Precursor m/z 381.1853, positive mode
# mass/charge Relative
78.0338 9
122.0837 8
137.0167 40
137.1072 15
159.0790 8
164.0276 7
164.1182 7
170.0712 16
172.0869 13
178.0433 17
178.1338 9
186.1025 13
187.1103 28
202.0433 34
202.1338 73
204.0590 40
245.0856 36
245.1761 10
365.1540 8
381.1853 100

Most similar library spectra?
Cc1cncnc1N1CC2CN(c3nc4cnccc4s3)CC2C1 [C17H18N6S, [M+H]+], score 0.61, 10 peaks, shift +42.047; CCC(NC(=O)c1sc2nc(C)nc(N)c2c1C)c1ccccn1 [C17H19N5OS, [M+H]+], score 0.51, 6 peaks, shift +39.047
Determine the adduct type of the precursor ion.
[M+H]+
Monoisotopic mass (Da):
380.1783
Suggest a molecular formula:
C20H24N6S
Best-matching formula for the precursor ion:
C20H25N6S+
Fragment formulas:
204.0590 C10H10N3S+, 202.1338 C12H16N3+, 137.0167 C6H5N2S+
Which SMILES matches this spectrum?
CC(C)(C)c1ccc(N2CC3CN(c4nc5cnccc5s4)CC3C2)nn1
Instrument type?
Orbitrap ID-X, MSn scans merged into one pseudo-MS2
Which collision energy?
merged NCE 20/40/60
